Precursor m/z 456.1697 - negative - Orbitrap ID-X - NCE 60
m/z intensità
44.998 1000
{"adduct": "[M+HCOO]-", "formula": "C23H26ClN3O2", "groups": "lactam; benzene ring; imidazole; aryl chloride", "smiles": "c1(OCCn2c(C3CC(=O)N(C(C)(C)C)C3)nc3ccccc32)ccccc1Cl"}
